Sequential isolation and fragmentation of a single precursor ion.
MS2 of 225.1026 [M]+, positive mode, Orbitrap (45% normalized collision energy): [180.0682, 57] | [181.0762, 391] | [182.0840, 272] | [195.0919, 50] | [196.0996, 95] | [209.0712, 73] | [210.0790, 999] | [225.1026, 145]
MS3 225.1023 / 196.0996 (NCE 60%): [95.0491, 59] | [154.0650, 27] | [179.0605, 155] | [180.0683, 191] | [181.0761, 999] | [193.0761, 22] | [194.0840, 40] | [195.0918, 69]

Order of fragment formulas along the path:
C14H13N2O+, minus CHO gives C13H12N2+
{"formula": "C14H13N2O+", "smiles": "COc1cccc2c1nc1ccccc1[n+]2C", "name": "1-methoxy-5-methylphenazin-5-ium"}
